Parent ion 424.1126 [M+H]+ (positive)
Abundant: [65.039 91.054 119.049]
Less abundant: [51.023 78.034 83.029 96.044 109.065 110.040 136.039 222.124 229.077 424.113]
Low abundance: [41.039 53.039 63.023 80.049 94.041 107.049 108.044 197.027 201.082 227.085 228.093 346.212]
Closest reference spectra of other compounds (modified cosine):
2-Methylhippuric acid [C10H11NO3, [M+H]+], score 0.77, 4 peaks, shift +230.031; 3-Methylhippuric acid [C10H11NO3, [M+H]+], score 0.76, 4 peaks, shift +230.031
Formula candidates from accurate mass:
C16H26ClN3O4S2 (0.0 ppm), C22H18FN3O3S (+0.1 ppm), C14H22F4NO7P (-4.0 ppm), C10H23Cl2N7O7 (+4.1 ppm); 109 CHNOPSFCl formulas within 5 ppm
State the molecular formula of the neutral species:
C22H18FN3O3S
Compute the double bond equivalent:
15
What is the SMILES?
Cc1ccc(S(C)(=O)=O)cc1C(=O)Nc1ccc(-c2nc3c(F)cccc3[nH]2)cc1
What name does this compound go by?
N-[4-(4-fluoro-1H-1,3-benzodiazol-2-yl)phenyl]-5-methanesulfonyl-2-methylbenzamide
Instrument:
Orbitrap ID-X, MSn scans merged into one pseudo-MS2
Energy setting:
NCE 20/40/60 merged
